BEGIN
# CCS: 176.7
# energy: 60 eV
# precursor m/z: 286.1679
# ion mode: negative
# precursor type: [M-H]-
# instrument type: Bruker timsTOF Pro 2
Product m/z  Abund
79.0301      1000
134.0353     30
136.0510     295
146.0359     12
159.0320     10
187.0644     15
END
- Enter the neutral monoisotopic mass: 287.1746
- Key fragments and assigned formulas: 136.0510 C6H6N3O-; 134.0353 C6H4N3O-; 79.0301 C4H3N2-
- Which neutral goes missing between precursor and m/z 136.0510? C9H14N2
- Molecular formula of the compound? C15H21N5O
- Which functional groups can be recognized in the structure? amide; pyrazole
- Structure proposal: CC(C)CCn1ncc(NC(=O)c2ccnnc2)c1CC
- Which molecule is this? N-[5-ethyl-1-(3-methylbutyl)-1H-pyrazol-4-yl]pyridazine-4-carboxamide
